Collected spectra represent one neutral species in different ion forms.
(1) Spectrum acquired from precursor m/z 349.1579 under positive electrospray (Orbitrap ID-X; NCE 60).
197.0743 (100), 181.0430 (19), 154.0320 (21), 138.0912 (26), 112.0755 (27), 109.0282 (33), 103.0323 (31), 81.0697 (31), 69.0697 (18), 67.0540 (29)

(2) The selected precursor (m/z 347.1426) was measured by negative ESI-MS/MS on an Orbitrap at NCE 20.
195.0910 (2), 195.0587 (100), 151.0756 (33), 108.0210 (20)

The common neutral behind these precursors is 348.1506 from 349.1579 as [M+H]+; 348.1499 from 347.1426 as [M-H]-.
formula	C18H24N2O3S
fragments	from the [M+H]+ precursor, 197.0743 C9H13N2OS+, 154.0320 C7H8NOS+, 109.0282 C6H5O2+, 81.0697 C6H9+, 67.0540 C5H7+
smiles	CCc1c(C)[nH]c(SCCOc2ccc(OC(C)C)cc2)nc1=O
